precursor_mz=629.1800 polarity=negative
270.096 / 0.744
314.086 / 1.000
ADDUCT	[2M-H]-
NEUTRAL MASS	315.0929
FORMULA	C17H17NO3S
PRECURSOR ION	C34H33N2O6S2-
FRAGMENTS	314.086 C17H16NO3S-; 270.096 C16H16NOS-
SMILES	O=C(c1cccs1)N1CCC(C(=O)O)(c2ccccc2)CC1
INSTRUMENT	Bruker timsTOF Pro 2
COLLISION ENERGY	20 eV
CCS	256.6
